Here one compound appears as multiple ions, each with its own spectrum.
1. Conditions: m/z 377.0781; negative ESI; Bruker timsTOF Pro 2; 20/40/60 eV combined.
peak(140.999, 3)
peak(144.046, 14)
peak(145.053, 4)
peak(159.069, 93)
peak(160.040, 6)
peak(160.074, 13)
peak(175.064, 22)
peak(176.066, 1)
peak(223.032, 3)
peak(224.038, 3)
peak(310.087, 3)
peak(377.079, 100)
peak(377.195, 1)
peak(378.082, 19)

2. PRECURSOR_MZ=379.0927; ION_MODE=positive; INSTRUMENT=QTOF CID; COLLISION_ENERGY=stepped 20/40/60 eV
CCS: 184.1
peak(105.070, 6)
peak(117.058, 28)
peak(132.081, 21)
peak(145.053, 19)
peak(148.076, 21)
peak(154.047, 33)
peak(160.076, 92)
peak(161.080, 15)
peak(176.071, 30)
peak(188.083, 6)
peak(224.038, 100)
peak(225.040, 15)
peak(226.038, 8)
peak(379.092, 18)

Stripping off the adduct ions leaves 378.0854 from 377.0781 as [M-H]-; 378.0854 from 379.0927 as [M+H]+.
Which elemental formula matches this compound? C18H16F2N2O3S
Determine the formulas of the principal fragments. from the [M+H]+ precursor, 224.038 C10H10NO3S+; 160.076 C10H10NO+; 154.047 C8H6F2N+; 148.076 C9H10NO+; 117.058 C8H7N+
Connectivity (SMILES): C1c2cc(F)c(F)cc2CN1S(=O)(=O)c1ccc2c(c1)C(C)(C)C(=O)N2
